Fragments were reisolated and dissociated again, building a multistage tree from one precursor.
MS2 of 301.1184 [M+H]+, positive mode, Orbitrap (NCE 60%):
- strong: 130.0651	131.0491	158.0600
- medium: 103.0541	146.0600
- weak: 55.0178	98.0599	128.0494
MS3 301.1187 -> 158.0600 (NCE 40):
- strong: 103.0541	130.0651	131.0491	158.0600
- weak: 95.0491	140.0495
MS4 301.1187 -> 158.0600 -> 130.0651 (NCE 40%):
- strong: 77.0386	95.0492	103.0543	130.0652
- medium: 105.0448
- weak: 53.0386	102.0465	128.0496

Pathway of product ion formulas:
C16H17N2O4+ -(C6H9NO3)-> C10H8NO+ -(CO)-> C9H8N+
Q: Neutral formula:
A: C16H16N2O4
Q: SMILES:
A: O=C(O)C1CCC1C(=O)NCc1c[nH]c(=O)c2ccccc12
Q: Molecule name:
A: rac-(1R,2R)-2-{[(1-oxo-1,2-dihydroisoquinolin-4-yl)methyl]carbamoyl}cyclobutane-1-carboxylic acid
